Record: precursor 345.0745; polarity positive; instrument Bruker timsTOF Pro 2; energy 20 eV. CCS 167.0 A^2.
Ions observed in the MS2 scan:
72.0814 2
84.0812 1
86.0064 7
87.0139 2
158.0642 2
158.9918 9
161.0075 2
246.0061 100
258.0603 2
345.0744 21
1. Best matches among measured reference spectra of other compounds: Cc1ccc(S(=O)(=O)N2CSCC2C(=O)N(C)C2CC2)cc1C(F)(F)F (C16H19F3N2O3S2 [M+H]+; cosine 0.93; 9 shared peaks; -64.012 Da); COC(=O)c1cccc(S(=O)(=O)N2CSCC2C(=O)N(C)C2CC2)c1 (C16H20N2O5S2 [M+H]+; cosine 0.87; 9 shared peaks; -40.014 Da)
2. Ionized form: [M+H]+
3. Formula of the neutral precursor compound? C14H17FN2O3S2
4. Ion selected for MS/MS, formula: C14H18FN2O3S2+
5. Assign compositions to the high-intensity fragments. 246.0061 C9H9FNO2S2+, 158.9918 C6H4FO2S+, 86.0064 C3H4NS+
6. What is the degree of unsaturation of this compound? 7
7. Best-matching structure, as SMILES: CN(C(=O)C1CSCN1S(=O)(=O)c1ccccc1F)C1CC1
